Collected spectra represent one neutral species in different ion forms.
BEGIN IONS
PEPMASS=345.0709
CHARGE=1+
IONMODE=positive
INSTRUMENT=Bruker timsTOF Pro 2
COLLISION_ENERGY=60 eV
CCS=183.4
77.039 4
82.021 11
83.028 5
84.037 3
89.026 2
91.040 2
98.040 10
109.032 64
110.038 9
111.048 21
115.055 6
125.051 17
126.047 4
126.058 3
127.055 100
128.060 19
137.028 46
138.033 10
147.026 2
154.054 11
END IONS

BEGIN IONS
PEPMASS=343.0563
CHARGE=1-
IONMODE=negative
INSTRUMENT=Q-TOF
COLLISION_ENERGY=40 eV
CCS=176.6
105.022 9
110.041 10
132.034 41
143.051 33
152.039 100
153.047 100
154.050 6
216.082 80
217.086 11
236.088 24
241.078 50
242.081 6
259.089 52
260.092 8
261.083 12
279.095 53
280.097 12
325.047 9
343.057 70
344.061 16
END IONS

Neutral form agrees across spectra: 344.0636 from 345.0709 as [M+H]+, 344.0636 from 343.0563 as [M-H]-.
1. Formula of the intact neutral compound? C17H13FN2O3S
2. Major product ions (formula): from the [M+H]+ precursor, 127.055 C10H7+; 126.047 C10H6+; 125.051 C6H6FN2+; 77.039 C6H5+
3. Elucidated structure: NC(=O)c1ccc(NS(=O)(=O)c2cccc3ccccc23)c(F)c1
